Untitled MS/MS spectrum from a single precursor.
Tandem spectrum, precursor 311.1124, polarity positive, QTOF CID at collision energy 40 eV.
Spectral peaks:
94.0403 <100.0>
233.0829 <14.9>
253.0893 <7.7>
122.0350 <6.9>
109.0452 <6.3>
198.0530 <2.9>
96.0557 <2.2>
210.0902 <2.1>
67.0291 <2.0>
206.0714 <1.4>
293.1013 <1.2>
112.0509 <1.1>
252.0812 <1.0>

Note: [M+H]+ assumed; M = 311.1124 - 1.0073 = 310.1051 Da.
Got 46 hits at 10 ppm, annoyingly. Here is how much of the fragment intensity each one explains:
C9H11FN10O2 +0.2 ppm, 100%
C14H13F3N4O +3.2 ppm, 99%
C10H20FN4O2PS +7.3 ppm, 99%
C7H10F4N10 +8.1 ppm, 99%
No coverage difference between C14H13F3N4O and C9H11FN10O2 was observed; formula = C14H13F3N4O (+3.2 ppm, RDBE 9).
Assign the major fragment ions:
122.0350 C5H4N3O+, loss of C9H10F3N
94.0403 C4H4N3+, loss of C10H10F3NO
Substructure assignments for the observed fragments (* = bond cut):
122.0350 *C(=O)c1nccnc1N
94.0403 *c1nccnc1N
Structure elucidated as Nc1nccnc1C(=O)Nc1ccccc1CCC(F)(F)F; its formula is C14H13F3N4O.
